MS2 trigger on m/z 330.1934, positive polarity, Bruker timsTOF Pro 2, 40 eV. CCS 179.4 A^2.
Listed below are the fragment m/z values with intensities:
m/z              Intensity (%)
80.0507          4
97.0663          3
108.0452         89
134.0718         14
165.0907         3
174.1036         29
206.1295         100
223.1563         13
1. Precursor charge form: [M+H]+
2. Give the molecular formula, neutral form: C17H23N5O2
3. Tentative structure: COC1CC(CNC(=O)c2c[nH]cc2C)N(c2cc(C)ncn2)C1
4. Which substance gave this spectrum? N-{[(2S,4S)-4-methoxy-1-(6-methylpyrimidin-4-yl)pyrrolidin-2-yl]methyl}-4-methyl-1H-pyrrole-3-carboxamide
